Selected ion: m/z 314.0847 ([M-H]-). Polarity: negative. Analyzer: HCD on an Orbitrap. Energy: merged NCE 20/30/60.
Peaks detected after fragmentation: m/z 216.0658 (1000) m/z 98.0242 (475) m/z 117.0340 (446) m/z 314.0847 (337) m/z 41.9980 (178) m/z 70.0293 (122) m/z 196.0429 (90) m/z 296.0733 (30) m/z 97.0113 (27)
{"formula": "C17H17NO3S", "rdbe": "10", "smiles": "CC(O)(CNC(=O)c1cc2ccccc2o1)Cc1ccsc1"}
